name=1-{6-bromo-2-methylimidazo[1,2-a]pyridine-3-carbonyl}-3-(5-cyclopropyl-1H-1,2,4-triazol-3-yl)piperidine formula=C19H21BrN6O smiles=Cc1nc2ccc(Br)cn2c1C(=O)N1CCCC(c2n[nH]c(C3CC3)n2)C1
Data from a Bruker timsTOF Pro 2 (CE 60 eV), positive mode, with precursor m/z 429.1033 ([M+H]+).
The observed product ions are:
[236.966, 100]
[167.945, 31]
[176.119, 17]
[130.053, 16]
[208.971, 13]
[155.945, 13]
[210.987, 11]
[174.103, 7]
[219.124, 6]
[162.103, 5]
[148.088, 5]
[160.088, 4]
[122.071, 3]
[92.050, 2]
[129.046, 2]
[161.096, 2]
CCS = 189.5
